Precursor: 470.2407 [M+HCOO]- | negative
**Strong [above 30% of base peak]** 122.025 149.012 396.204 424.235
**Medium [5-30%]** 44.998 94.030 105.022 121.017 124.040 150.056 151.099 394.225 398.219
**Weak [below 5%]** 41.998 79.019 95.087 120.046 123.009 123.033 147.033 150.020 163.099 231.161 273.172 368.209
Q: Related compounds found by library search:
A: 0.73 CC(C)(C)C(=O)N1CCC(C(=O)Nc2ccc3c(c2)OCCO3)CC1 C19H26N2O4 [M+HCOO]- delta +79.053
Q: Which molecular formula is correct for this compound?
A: C23H31N5O3
Q: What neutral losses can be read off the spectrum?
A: CH2O2 (formic acid from the adduct) to 424.235
Q: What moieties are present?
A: amide, benzene ring, piperidine, pyrimidine
Q: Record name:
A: N-(2,3-dihydro-1,4-benzodioxin-6-yl)-3-{1-[6-(propylamino)pyrimidin-4-yl]piperidin-4-yl}propanamide
Q: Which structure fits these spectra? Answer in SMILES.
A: CCCNc1cc(N2CCC(CCC(=O)Nc3ccc4c(c3)OCCO4)CC2)ncn1
Q: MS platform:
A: Orbitrap ID-X, MSn scans merged into one pseudo-MS2
Q: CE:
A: merged NCE 15/20/40/60
